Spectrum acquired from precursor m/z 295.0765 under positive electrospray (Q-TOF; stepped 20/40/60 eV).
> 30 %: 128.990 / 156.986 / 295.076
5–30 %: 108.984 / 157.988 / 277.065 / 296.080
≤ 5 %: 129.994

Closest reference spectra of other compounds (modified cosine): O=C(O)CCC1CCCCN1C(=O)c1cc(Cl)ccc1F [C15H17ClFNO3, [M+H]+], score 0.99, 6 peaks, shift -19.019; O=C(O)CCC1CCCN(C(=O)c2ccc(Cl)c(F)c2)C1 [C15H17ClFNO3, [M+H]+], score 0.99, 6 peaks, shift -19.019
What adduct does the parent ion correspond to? [M+H]+
Candidate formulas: C13H12ClFN4O (+2.9 ppm), C13H14N2O4S (+6.1 ppm), C11H14N6S2 (-9.9 ppm); 55 CHNOPSFCl formulas within 10 ppm
Neutral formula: C13H12ClFN4O
Can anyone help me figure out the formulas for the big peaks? 277.065 C13H11ClFN4+, 156.986 C7H3ClFO+, 128.990 C6H3ClF+, 108.984 C6H2Cl+
Identity: 2-chloro-N-(4-cyclopropyl-5-methyl-4H-1,2,4-triazol-3-yl)-4-fluorobenzamide
Structure, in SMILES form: c1(NC(=O)c2ccc(F)cc2Cl)nnc(C)n1C1CC1
